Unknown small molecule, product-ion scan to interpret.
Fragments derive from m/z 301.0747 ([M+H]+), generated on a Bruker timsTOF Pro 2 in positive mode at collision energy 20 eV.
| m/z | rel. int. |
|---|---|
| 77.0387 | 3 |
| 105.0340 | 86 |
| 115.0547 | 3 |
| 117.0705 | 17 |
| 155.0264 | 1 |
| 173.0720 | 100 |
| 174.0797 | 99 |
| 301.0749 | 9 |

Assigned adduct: [M+H]+. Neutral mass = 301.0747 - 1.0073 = 300.0674 Da.
Formula: C16H13ClN2O2, +2.9 ppm, RDBE 11 (one of 54 candidates at 10 ppm).
Major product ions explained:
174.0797 C10H10N2O+, loss of C6H4ClO
105.0340 C7H5O+, loss of C9H9ClN2O
These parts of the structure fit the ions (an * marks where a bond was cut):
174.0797 *C(C)c1nnc(-c2ccccc2)o1
Top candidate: 2-[1-(2-chlorophenoxy)ethyl]-5-phenyl-1,3,4-oxadiazole, C16H13ClN2O2, SMILES CC(Oc1ccccc1Cl)c1nnc(-c2ccccc2)o1
